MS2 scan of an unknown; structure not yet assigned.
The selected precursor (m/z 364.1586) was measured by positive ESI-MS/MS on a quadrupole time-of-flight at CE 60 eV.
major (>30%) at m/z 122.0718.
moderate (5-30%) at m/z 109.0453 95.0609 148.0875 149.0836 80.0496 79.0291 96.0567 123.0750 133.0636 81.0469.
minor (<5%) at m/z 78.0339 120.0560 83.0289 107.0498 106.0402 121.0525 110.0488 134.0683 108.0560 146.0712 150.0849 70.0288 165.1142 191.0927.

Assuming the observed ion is [M+H]+, M is 364.1586 - 1.0073 = 363.1513 Da.
Of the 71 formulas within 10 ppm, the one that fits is C17H19F2N5O2 (+1.8 ppm, RDBE 10).
Fragment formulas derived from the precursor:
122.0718 C6H8N3+, loss of C11H12F2N2O2
120.0560 C6H6N3+, loss of C11H14F2N2O2
109.0453 C7H6F+, loss of C10H14FN5O2
95.0609 C5H7N2+, loss of C12H13F2N3O2
80.0496 C5H6N+, loss of C12H14F2N4O2
79.0291 C4H3N2+, loss of C13H17F2N3O2
78.0339 C5H4N+, loss of C12H16F2N4O2
Annotated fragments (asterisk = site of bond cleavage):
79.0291 *c1ncccn1
The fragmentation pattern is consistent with c1cccc(OC(F)F)c1CNC(=O)N1CCN(c2ncccn2)CC1, formula C17H19F2N5O2.
